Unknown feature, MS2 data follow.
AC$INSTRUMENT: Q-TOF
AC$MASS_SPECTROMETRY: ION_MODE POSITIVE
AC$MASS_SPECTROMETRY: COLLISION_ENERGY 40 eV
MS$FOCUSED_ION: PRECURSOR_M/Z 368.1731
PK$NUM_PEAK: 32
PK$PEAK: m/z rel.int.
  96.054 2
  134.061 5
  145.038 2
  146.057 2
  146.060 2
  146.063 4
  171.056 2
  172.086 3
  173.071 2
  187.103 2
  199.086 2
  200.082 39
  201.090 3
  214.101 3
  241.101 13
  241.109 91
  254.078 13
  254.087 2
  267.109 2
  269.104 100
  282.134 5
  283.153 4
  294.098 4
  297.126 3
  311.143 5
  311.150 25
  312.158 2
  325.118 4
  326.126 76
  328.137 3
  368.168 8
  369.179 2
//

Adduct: [M+H]+
Enter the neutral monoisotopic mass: 367.1644
What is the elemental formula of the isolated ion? C19H22N5O3+
Assign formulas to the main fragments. 326.126 C16H16N5O3+; 325.118 C16H15N5O3+; 294.098 C15H12N5O2+; 282.134 C15H16N5O+
m/z 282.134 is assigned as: C15H16N5O+
Neutral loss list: C3H6 (propene) to 326.126
Candidate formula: C19H21N5O3
Count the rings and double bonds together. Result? 12
Notes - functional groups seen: benzene ring, imidazole, pyrimidine
Predicted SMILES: Cc1cn2c3c(=O)n(C)c(=O)n(C)c3nc2n1-c1cccc(OC(C)C)c1
